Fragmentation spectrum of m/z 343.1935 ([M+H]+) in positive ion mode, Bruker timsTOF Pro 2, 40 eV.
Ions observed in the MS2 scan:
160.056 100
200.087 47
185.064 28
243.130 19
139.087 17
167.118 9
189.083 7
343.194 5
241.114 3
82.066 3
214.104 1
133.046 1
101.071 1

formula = C19H23FN4O
smiles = CN1CCN(C2CCN(Cc3cc(F)cc4cccnc34)CC2)C1=O
name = 1-{1-[(6-fluoroquinolin-8-yl)methyl]piperidin-4-yl}-3-methylimidazolidin-2-one
